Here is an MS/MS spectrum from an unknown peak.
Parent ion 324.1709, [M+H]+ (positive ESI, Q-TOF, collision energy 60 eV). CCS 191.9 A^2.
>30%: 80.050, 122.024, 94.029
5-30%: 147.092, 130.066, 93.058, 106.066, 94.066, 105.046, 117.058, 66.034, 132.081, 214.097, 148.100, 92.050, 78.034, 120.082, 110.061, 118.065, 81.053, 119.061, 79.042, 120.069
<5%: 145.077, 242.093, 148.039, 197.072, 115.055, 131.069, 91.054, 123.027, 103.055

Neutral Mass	323.1634
Precursor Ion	C19H22N3O2+
Fragments	122.024 C6H4NO2+, 94.029 C5H4NO+, 80.050 C5H6N+
Formula	C19H21N3O2
Rdbe	11
Groups	amide; pyridine; pyrrolidine
Smiles	O=C(c1ccnc(OC2CCC2)c1)N1CCCC1c1ccncc1
